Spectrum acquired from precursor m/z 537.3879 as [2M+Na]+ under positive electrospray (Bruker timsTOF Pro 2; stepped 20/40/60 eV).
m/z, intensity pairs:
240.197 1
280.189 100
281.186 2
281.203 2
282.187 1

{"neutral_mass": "257.1991", "formula": "C14H27NO3", "smiles": "COCC(O)CN(C)C(=O)CC1CCCCCC1", "name": "2-cycloheptyl-N-(2-hydroxy-3-methoxypropyl)-N-methylacetamide"}
